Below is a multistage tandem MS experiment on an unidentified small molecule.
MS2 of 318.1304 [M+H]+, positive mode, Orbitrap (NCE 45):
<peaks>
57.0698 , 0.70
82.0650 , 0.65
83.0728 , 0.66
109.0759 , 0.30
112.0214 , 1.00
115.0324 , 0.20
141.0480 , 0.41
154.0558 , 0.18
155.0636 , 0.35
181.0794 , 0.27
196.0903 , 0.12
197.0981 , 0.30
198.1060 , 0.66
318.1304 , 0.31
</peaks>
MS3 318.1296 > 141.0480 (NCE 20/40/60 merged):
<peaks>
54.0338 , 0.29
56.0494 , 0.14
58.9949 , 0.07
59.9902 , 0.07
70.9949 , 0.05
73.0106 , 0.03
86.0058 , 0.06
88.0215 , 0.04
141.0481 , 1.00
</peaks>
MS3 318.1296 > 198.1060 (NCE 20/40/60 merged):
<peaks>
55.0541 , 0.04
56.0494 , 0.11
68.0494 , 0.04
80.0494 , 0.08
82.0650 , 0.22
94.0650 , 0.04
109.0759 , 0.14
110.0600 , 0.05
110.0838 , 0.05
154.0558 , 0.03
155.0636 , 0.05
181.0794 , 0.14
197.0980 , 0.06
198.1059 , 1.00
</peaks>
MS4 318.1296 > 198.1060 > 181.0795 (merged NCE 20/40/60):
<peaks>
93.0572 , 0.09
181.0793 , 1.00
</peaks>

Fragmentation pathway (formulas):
C13H24N3O2S2+ -(C7H15NO2S)-> C6H9N2S+
C13H24N3O2S2+ -(C4H8O2S)-> C9H16N3S+ -(H3N)-> C9H13N2S+
Q: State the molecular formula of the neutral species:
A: C13H23N3O2S2
Q: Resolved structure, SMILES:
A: O=S(=O)(CCCC)N1CCC(c2nnc(CC)s2)CC1
